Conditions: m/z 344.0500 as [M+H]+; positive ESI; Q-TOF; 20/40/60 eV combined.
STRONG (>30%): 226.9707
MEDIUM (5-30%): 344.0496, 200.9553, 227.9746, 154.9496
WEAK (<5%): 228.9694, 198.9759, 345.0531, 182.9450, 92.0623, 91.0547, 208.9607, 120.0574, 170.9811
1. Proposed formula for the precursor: C14H19BrNO4+
2. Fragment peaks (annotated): 226.9707 C9H8BrO2+; 200.9553 C7H6BrO2+; 198.9759 C8H8BrO+; 154.9496 C6H4Br+
3. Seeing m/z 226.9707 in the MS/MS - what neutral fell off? C5H11NO2
4. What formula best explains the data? C14H18BrNO4
5. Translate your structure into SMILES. OCC1CN(Cc2cc3c(cc2Br)OCCO3)CC1O
